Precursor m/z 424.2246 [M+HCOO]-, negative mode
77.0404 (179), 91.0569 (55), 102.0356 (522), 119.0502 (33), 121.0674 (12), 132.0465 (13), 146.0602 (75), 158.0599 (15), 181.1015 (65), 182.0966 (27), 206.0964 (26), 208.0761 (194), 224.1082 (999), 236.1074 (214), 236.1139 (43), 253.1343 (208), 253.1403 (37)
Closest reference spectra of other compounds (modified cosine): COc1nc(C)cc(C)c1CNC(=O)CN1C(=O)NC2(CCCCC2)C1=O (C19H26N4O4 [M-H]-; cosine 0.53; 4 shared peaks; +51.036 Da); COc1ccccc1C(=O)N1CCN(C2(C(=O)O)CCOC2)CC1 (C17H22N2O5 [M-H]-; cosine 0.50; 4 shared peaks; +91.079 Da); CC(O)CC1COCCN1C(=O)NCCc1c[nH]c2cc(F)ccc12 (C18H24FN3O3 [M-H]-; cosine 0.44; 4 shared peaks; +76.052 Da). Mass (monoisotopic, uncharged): 379.2260. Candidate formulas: C15H31ClFN7O (+0.3 ppm), C23H29N3O2 (+1.1 ppm), C15H30F5N3O2 (+1.5 ppm); 35 CHNOPSFCl formulas within 10 ppm. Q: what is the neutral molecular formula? C23H29N3O2. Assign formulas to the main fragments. 236.1074 C16H14NO-; 224.1082 C15H14NO-; 102.0356 C7H4N-. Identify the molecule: 3-[(cyclohexylcarbamoyl)amino]-N-(diphenylmethyl)propanamide. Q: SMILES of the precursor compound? O=C(CCNC(=O)NC1CCCCC1)NC(c1ccccc1)c1ccccc1. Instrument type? Bruker timsTOF Pro 2. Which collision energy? 60 eV. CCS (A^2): 206.8.
